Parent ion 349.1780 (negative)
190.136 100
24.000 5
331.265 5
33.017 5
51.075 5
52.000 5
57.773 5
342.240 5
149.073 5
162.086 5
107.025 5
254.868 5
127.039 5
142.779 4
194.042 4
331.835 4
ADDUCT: [M-H]-
CANDIDATE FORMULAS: C19H22N6O (-0.7 ppm), C16H31FN2OS2 (-2.6 ppm), C14H22F4N6 (+3.1 ppm), C18H27ClN4O (-5.9 ppm), C17H29F2O3P (+8.7 ppm); 40 CHNOPSFCl formulas within 10 ppm
FORMULA: C19H22N6O
FRAGMENTS: 190.136 C11H16N3-, 149.073 C8H9N2O-, 24.000 C2-
SMILES: c1cc(C#N)c(C(=O)N2CC(c3nc(C(C)C)n[nH]3)C(C3CC3)C2)cn1
INSTRUMENT: Bruker timsTOF Pro 2
COLLISION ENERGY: 40 eV
CCS: 198.5
